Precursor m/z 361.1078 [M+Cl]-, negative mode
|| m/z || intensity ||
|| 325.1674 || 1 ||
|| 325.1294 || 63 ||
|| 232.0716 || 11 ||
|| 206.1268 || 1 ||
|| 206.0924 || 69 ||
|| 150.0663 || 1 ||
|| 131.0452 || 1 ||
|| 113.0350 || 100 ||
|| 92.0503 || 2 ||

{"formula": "C17H18N4O3", "smiles": "O=C(CCC(=O)Nc1ccccc1)NNC(=O)Nc1ccccc1", "instrument": "Orbitrap ID-X", "collision_energy": "NCE 20%"}
